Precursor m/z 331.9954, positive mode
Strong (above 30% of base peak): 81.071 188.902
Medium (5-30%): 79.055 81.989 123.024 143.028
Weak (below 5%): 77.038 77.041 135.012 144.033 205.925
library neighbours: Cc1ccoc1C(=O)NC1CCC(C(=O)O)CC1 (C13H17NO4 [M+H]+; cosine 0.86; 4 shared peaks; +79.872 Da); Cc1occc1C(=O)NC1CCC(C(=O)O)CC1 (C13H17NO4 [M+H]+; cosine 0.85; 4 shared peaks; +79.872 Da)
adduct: [M+H]+
neutral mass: 330.9878
formula: C12H14BrNO3S
fragments: 188.902 C5H2BrOS+; 81.989 C4H2S+; 81.071 C6H9+
smiles: O=C(NC1CCC(C(=O)O)CC1)c1sccc1Br
instrument: Bruker timsTOF Pro 2
collision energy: 60 eV
ccs: 165.9
